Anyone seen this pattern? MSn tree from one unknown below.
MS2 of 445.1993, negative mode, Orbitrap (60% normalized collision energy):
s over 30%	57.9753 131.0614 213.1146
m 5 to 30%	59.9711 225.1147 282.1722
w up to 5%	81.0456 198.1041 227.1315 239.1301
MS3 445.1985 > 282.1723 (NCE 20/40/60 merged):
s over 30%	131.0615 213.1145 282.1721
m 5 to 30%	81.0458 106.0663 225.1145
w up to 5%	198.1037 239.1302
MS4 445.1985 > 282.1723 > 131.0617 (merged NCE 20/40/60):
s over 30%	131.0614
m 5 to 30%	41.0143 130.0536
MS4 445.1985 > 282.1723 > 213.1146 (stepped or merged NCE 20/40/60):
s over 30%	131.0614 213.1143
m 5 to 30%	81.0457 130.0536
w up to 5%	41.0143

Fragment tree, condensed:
C24H25N6O3- -(C8H5NO3)-> C16H20N5- -(C8H13N3)-> C8H7N2-
C24H25N6O3- -(C8H5NO3)-> C16H20N5- -(C4H7N)-> C12H13N4-
adduct: [M-H]-
formula: C24H26N6O3
smiles: Cc1ccc(Nc2nc(C)cc(N3CCN(C(=O)Nc4ccc5c(c4)OCO5)CC3)n2)cc1
name: N-(2H-1,3-BENZODIOXOL-5-YL)-4-{6-METHYL-2-[(4-METHYLPHENYL)AMINO]PYRIMIDIN-4-YL}PIPERAZINE-1-CARBOXAMIDE
